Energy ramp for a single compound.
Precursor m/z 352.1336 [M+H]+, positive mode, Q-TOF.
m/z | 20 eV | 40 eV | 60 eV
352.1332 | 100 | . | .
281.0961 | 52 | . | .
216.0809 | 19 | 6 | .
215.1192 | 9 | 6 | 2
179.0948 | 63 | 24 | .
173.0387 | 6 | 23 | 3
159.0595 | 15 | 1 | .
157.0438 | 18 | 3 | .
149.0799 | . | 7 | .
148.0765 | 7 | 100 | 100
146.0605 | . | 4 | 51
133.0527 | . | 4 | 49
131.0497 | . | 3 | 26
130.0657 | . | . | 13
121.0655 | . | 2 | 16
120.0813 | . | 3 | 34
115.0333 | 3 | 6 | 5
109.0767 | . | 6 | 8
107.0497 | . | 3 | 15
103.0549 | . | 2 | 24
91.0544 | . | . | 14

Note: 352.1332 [C16H22N3O4S+] is the top peak at low CE, replaced by 148.0765 [C9H10NO+] once the energy is high.
Assign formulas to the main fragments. 179.0948 C10H13NO2+, 157.0438 C6H9N2OS+, 148.0765 C9H10NO+, 146.0605 C9H8NO+, 133.0527 C8H7NO+, 131.0497 C9H7O+, 130.0657 C9H8N+, 121.0655 C8H9O+
Provide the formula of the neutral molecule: C16H21N3O4S
Proposed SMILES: CCn1cc(S(=O)(=O)N2CCOC(c3cccc(O)c3)C2)nc1C
